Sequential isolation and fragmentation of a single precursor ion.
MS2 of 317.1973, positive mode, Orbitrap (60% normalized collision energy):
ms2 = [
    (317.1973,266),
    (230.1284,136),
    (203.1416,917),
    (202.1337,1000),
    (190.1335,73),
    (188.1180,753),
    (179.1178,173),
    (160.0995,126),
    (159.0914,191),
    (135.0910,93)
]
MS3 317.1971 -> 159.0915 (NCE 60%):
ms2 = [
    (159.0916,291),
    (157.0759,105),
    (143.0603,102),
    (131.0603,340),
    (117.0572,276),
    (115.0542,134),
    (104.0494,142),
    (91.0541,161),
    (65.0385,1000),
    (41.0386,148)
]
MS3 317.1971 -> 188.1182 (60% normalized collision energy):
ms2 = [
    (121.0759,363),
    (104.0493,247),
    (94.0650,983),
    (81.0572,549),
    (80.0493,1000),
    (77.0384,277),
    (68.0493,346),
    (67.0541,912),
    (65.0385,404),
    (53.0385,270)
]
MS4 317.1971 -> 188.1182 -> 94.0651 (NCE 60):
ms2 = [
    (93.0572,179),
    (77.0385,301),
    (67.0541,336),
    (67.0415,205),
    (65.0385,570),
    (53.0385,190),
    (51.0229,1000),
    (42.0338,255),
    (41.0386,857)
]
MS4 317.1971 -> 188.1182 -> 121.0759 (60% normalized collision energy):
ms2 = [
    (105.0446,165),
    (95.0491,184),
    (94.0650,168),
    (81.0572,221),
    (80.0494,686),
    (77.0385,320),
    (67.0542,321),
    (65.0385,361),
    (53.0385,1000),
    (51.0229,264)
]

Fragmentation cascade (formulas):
C17H25N4O2+ -(C7H14N2O2)-> C10H11N2+
C17H25N4O2+ -(C6H11NO2)-> C11H14N3+ -(C5H6N2)-> C6H8N+
C17H25N4O2+ -(C6H11NO2)-> C11H14N3+ -(C4H5N)-> C7H9N2+
- Which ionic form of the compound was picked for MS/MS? [M+H]+
- Which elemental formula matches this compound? C17H24N4O2
- Best-matching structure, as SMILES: CN(CC(=O)N1CCOCC1)c1nc(C2CC2)nc2c1CCC2
